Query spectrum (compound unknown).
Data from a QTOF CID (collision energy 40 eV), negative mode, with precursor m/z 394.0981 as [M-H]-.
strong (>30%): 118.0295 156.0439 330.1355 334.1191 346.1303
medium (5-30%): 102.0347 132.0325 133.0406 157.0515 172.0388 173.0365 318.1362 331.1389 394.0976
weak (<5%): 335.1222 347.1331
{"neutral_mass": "395.1052", "neutral_losses": "O2S (sulfur dioxide) to 330.1355", "formula": "C19H17N5O3S", "groups": "amide, sulfonamide, benzene ring, pyrrolidine", "smiles": "n1c(C(=O)N2CCCC2c2ccccc2)nn2c1NS(=O)(=O)c1ccccc1-2"}
